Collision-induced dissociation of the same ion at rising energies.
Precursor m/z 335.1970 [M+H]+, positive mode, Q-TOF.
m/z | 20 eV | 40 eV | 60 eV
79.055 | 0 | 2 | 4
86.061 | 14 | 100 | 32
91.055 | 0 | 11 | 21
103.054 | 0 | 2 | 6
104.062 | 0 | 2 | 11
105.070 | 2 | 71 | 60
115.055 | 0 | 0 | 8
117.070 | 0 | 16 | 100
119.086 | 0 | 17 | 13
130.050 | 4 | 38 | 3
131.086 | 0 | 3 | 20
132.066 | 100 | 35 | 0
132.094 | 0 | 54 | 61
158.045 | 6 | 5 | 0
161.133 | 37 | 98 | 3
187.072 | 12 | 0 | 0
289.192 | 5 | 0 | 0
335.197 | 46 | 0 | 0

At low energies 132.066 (C5H10NO3+) dominates the spectrum; 117.070 (C9H9+) does so at high energies.
1. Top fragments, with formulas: 187.072 C7H11N2O4+, 161.133 C12H17+, 132.094 C10H12+, 132.066 C5H10NO3+, 131.086 C10H11+, 130.050 C5H8NO3+, 119.086 C9H11+, 117.070 C9H9+
2. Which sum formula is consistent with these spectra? C18H26N2O4
3. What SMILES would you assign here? CCC(C)(C)c1ccc(CNC(=O)N2CCOC(C(=O)O)C2)cc1
